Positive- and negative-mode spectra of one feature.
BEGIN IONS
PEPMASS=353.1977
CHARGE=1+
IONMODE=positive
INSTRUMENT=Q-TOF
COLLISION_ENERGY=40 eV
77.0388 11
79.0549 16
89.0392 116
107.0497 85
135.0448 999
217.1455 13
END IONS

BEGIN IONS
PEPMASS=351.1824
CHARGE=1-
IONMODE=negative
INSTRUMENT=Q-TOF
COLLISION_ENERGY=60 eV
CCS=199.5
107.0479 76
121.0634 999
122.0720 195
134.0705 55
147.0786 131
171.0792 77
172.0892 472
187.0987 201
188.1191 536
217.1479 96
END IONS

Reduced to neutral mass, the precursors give 352.1904 from 353.1977 as [M+H]+; 352.1897 from 351.1824 as [M-H]-.
FORMULA	C20H24N4O2
FRAGMENTS	from the [M+H]+ precursor, 135.0448 C8H7O2+, 107.0497 C7H7O+, 89.0392 C7H5+
SMILES	O=C(c1ccc(CO)cc1)N1CC(c2nc(C3CC3)n[nH]2)C(C2CC2)C1
